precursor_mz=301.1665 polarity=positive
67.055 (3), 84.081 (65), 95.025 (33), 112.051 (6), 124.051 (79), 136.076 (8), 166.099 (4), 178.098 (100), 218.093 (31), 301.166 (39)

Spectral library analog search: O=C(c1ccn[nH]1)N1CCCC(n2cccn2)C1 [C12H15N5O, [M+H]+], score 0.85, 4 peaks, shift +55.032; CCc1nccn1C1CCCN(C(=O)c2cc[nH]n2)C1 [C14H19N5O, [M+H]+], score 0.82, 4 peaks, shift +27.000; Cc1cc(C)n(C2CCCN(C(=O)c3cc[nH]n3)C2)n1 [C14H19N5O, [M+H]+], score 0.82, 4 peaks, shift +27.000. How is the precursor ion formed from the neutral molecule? [M+H]+. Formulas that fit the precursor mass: C16H20N4O2 (+2.0 ppm), C14H25N2O3P (-3.5 ppm), C15H24O6 (+6.4 ppm); 25 CHNOPSFCl formulas within 10 ppm. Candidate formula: C16H20N4O2. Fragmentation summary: 178.098 C9H12N3O+; 124.051 C5H6N3O+; 84.081 C5H10N+. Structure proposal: COc1cccc(NC2CCN(C(=O)c3cc[nH]n3)CC2)c1. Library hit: N-(3-methoxyphenyl)-1-(1H-pyrazole-3-carbonyl)piperidin-4-amine. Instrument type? Bruker timsTOF Pro 2. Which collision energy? 20 eV. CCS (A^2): 170.7.
